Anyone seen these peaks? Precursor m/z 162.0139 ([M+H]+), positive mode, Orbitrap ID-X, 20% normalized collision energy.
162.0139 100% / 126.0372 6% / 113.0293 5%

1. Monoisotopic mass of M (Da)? 161.0066
2. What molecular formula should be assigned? C6H8ClNS
3. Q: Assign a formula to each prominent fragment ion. 126.0372 C6H8NS+, 113.0293 C5H7NS+
4. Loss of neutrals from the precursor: ClH (hydrogen chloride) to 126.0372
5. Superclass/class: Azoles / Thiazoles
6. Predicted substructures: thiazole
7. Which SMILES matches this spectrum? Cc1ncsc1CCCl
8. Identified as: Clomethiazole
